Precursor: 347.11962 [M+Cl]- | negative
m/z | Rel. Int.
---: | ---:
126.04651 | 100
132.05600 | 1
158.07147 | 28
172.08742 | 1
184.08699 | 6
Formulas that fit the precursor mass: C13H26FO5P (+0.1 ppm), C16H17FN6 (+1.1 ppm), C13H18F2N6O (-2.6 ppm), C8H21FN8O2S (+3.2 ppm), C16H25O4P (+3.8 ppm); 18 CHNOPSFCl formulas within 5 ppm. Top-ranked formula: C16H17FN6. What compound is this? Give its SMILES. Cc1ncnc(N2CCN(c3nc4ccccc4[nH]3)CC2)c1F. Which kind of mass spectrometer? Orbitrap ID-X. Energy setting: NCE 60.
